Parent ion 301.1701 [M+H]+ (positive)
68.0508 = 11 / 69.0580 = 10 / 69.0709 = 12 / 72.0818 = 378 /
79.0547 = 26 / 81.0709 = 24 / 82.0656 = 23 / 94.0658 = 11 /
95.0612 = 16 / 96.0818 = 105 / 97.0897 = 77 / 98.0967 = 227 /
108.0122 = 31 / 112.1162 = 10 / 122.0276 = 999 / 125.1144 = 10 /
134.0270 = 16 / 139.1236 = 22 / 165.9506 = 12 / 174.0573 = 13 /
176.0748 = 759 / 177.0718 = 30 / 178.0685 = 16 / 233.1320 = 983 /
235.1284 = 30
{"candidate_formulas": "C10H25FN4O3S (-1.1 ppm), C13H24N4O2S (+2.8 ppm), C12H26ClFN2O3 (+4.1 ppm), C8H25ClN8S (+5.6 ppm); 20 CHNOPSFCl formulas within 10 ppm", "formula": "C13H24N4O2S", "fragments": "233.1320 C10H21N2O2S+; 176.0748 C7H14NO2S+; 122.0276 C3H8NO2S+", "rdbe": "4", "smiles": "CN(CCn1cccn1)CC1CCCN(S(C)(=O)=O)C1", "instrument": "Bruker timsTOF Pro 2", "collision_energy": "40 eV", "ccs": "162.8"}
